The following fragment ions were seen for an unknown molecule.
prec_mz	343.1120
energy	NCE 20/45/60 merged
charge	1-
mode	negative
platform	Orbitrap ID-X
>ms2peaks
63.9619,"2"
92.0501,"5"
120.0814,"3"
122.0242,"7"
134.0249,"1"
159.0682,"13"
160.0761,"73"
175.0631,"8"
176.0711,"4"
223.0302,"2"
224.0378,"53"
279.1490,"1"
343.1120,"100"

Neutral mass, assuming [M-H]-: 343.1120 + 1.0073 = 344.1193 Da.
Accurate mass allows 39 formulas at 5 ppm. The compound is C18H20N2O3S (-0.5 ppm, 10 rings plus double bonds).
Main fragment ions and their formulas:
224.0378 C10H10NO3S-, loss of C8H9N
160.0761 C10H10NO-, loss of C8H9NO2S
159.0682 C10H9NO-, loss of C8H10NO2S
92.0501 C6H6N-, loss of C12H13NO3S
Answer: C18H20N2O3S, Cc1cccc(C)c1NS(=O)(=O)c1ccc(NC(=O)C2CC2)cc1
